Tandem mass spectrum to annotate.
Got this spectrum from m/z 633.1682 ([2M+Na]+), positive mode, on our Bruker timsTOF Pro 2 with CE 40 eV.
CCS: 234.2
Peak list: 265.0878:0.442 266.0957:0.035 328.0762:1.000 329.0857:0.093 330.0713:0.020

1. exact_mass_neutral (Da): 305.0886
2. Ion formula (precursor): C32H32F2N2NaO4S2+
3. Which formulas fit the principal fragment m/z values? 266.0957 C15H14FNNaO+
4. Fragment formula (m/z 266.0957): C15H14FNNaO+
5. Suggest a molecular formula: C16H16FNO2S
6. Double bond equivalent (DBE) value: 9
7. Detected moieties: amide, benzene ring, aryl fluoride
8. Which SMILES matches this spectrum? Cc1c(CS(C)=O)cccc1NC(=O)c1cccc(F)c1
9. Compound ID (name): 3-fluoro-N-[3-(methanesulfinylmethyl)-2-methylphenyl]benzamide
